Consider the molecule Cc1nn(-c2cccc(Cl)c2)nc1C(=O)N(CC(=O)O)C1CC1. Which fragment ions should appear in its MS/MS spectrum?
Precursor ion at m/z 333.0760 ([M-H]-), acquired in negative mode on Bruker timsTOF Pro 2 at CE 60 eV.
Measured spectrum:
#1 105.0334/107
#2 115.0305/493
#3 120.0576/117
#4 125.0037/533
#5 126.0123/99
#6 135.9958/218
#7 151.0074/999
#8 176.0020/362 C8H3ClN3-
CCS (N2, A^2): 183.4
